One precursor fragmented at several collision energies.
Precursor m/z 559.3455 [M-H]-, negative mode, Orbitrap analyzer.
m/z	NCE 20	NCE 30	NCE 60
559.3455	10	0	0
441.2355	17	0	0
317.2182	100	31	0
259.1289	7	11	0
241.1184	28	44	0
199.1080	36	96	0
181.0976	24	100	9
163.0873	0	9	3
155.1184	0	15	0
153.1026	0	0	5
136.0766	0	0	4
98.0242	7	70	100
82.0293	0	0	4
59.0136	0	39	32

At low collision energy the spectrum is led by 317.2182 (C14H29N4O4-); at high energy, 98.0242 (C4H4NO2-) takes over.
fragments: 441.2355 C20H33N4O7-, 317.2182 C14H29N4O4-, 259.1289 C11H19N2O5-, 241.1184 C11H17N2O4-, 199.1080 C9H15N2O3-, 181.0976 C9H13N2O2-, 155.1184 C8H15N2O-, 98.0242 C4H4NO2-
formula: C25H48N6O8
class: Carboxylic acids and derivatives / Carboxylic acid derivatives
name: deferoxamine
smiles: CC(=O)N(O)CCCCCNC(=O)CCC(=O)N(O)CCCCCNC(=O)CCC(=O)N(O)CCCCCN
main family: Streptomycetaceae
